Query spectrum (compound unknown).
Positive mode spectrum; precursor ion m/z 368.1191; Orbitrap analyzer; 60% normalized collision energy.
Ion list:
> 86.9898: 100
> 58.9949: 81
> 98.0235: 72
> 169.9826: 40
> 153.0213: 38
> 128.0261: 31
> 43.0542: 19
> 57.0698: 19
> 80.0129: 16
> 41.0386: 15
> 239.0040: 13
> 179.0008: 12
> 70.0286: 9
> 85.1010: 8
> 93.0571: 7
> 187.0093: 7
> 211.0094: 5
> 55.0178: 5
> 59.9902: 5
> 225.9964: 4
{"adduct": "[M+H]+", "formula": "C17H22ClN3O2S", "smiles": "CCCCCCNC(=O)CC1SC(Nc2ccc(Cl)cc2)=NC1=O"}
